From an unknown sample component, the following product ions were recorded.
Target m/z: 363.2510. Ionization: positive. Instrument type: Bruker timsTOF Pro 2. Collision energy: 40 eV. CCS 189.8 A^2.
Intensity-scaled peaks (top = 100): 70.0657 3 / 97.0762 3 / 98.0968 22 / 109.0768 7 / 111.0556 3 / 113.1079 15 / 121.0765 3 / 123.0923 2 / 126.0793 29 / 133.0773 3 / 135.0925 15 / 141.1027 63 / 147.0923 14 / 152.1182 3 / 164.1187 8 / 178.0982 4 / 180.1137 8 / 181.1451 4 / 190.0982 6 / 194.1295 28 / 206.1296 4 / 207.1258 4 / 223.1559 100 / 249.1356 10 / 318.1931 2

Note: [M+H]+ assumed; M = 363.2510 - 1.0073 = 362.2437 Da.
For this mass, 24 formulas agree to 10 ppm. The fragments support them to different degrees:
C18H30N6O2 +1.9 ppm, 99%
C18H38N2OS2 +3.2 ppm, 68%
C17H34N2O6 +5.6 ppm, 68%
The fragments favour C18H30N6O2 (+1.9 ppm; RDBE 7).
Annotated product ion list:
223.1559 C11H19N4O+, loss of C7H12N2O
194.1295 C10H16N3O+, loss of C8H15N3O
147.0923 C9H11N2+, loss of C9H20N4O2
141.1027 C7H13N2O+, loss of C11H18N4O
135.0925 C8H11N2+, loss of C10H20N4O2
113.1079 C6H13N2+, loss of C12H18N4O2
98.0968 C6H12N+, loss of C12H19N5O2
Note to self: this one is CC(=O)NCC1CN(C(=O)NCC2(N(C)C)CC2)CC1c1cncn1C, C18H30N6O2.
